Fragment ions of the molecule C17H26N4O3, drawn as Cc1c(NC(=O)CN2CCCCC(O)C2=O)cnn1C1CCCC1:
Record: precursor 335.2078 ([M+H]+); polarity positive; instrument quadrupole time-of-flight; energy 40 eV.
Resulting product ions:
**big peaks (above 30% of base peak)** 114.0919 [C6H12NO+] 142.0867 [C7H12NO2+]
**mid-size peaks (5-30%)** 170.0817 [C8H12NO3+]
**small peaks (below 5%)** 166.1351 [C9H16N3+] 96.0821 [C6H10N+] 70.0665 [C4H8N+] 98.0727 [C4H8N3+]
CCS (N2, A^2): 266.4
